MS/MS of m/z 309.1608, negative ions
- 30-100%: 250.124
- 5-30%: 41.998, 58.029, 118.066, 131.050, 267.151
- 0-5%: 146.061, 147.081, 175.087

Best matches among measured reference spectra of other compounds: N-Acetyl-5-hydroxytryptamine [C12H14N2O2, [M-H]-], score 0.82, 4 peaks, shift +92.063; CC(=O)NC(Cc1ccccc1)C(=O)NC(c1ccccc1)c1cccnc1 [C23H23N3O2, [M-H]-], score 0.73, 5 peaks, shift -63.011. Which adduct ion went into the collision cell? [M-H]-. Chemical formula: C19H22N2O2. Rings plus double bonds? 10. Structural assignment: CC(=O)NC(Cc1ccccc1)C(=O)NC(C)c1ccccc1. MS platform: Orbitrap ID-X. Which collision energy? NCE 30.
